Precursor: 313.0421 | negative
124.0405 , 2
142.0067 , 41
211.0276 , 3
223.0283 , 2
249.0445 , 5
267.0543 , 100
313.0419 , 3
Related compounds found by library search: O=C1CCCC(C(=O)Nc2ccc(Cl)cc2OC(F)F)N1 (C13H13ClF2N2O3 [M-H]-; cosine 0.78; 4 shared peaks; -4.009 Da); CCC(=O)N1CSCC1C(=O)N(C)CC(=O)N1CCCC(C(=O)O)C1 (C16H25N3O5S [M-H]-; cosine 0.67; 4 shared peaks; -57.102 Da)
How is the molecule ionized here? [M-H]-
Computed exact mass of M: 314.0492
Possible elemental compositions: C13H15ClN2O3S (+0.6 ppm), C16H8F2N2O3 (-2.9 ppm), C14H16ClO4P (+6.1 ppm), C17H6F4N2 (+8.5 ppm); 79 CHNOPSFCl formulas within 10 ppm
Deduce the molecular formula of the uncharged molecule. C13H15ClN2O3S
Identify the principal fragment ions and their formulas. 267.0543 C12H12ClN2O3-, 249.0445 C12H10ClN2O2-, 142.0067 C6H5ClNO-
Tentative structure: CCC(=O)N1CSCC1C(=O)Nc1cc(Cl)ccc1O
Instrument: Bruker timsTOF Pro 2
Energy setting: 20 eV
Collision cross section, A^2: 169.2
